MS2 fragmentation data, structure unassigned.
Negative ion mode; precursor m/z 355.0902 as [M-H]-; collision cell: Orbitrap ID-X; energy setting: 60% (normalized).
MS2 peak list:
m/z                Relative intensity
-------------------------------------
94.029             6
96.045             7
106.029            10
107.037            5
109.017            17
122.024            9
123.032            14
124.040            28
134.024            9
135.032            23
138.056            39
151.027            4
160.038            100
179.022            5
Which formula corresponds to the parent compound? C16H15F3N2O4. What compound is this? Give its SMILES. COc1cn(CC(=O)Nc2cccc(C(F)(F)F)c2)c(CO)cc1=O.
